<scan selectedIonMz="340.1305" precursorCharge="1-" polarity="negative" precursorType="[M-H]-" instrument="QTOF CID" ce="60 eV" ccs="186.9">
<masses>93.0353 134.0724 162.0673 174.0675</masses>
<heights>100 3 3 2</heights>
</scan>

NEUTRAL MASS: 341.1376
CANDIDATE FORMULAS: C18H19N3O4 (+0.6 ppm), C11H24N3O7P (+7.6 ppm), C13H25F2N3OS2 (-8.6 ppm); 58 CHNOPSFCl formulas within 10 ppm
FORMULA: C18H19N3O4
PRECURSOR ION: C18H18N3O4-
FRAGMENTS: 162.0673 C8H8N3O-; 134.0724 C7H8N3-; 93.0353 C6H5O-
SMILES: Cc1occc1-c1cc(NC(=O)COc2ccccc2)n(CCO)n1
